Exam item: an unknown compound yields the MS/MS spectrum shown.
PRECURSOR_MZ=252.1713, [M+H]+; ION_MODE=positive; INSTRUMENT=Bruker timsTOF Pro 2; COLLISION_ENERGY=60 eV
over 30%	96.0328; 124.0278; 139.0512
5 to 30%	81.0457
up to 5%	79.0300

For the [M+H]+ case the neutral comes to 252.1713 - 1.0073 = 251.1640 Da.
Tolerance 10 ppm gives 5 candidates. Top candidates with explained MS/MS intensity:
C10H22FN3O3 -2.0 ppm, 100%
C13H21N3O2 +2.6 ppm, 100%
C11H26NO3P -4.0 ppm, 100%
C8H22ClN7 +6.0 ppm, 96%
Candidate C13H21N3O2 preferred (+2.6 ppm, RDBE 5); candidates such as C10H22FN3O3 achieve the same coverage only with more heteroatom kinds.
Main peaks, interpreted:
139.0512 C6H7N2O2+, loss of C7H15N
124.0278 C5H4N2O2+, loss of C8H18N
96.0328 C4H4N2O+, loss of C9H18NO
81.0457 C4H5N2+, loss of C9H17NO2
Rough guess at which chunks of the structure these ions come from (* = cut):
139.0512 *C(=O)c1cc(OC)n(C)n1
81.0457 *c1cc(*)n(C)n1
Answer: 3-(3-tert-butylazetidine-1-carbonyl)-5-methoxy-1-methyl-1H-pyrazole; C13H21N3O2; COc1cc(C(=O)N2CC(C(C)(C)C)C2)nn1C
